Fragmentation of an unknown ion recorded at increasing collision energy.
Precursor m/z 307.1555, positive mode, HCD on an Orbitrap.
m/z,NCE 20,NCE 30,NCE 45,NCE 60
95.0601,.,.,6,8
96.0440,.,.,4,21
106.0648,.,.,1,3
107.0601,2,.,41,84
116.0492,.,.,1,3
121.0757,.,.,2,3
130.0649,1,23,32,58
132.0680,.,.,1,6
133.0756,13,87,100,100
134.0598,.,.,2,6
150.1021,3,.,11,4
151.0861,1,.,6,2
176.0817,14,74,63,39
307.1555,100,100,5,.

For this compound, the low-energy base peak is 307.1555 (C18H19N4O+) and the high-energy base peak is 133.0756 (C8H9N2+).
Q: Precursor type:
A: [M+H]+
Q: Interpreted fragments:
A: 176.0817 C9H10N3O+, 150.1021 C8H12N3+, 133.0756 C8H9N2+, 130.0649 C9H8N+, 107.0601 C6H7N2+, 96.0440 C5H6NO+
Q: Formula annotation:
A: C18H18N4O
Q: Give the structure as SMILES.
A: O=C(Cc1c[nH]c2ccccc12)NC1CN(c2ccccn2)C1
